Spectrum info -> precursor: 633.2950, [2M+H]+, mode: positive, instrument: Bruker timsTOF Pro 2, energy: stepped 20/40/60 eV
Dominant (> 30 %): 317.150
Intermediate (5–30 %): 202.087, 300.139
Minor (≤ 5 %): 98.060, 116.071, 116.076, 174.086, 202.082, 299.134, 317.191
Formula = C17H20N2O4
Fragments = 317.150 C17H21N2O4+; 202.087 C12H12NO2+; 116.071 C5H10NO2+
Rdbe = 9
Groups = carboxylic acid, amide, lactam, benzene ring, pyrrolidine
Smiles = Cc1ccc(N2CCC(C(=O)N3CCC(C(=O)O)C3)C2=O)cc1
Name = 1-[1-(4-methylphenyl)-2-oxopyrrolidine-3-carbonyl]pyrrolidine-3-carboxylic acid
